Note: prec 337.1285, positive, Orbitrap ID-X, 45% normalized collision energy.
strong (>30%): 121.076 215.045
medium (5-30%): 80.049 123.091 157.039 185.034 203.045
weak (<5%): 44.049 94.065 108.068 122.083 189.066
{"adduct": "[M+H]+", "formula": "C18H16N4O3", "fragments": "215.045 C11H7N2O3+; 185.034 C10H5N2O2+; 123.091 C7H11N2+; 121.076 C7H9N2+; 80.049 C5H6N+", "smiles": "CN(Cc1ccncc1)C(=O)c1cn[nH]c1-c1ccc2c(c1)OCO2"}
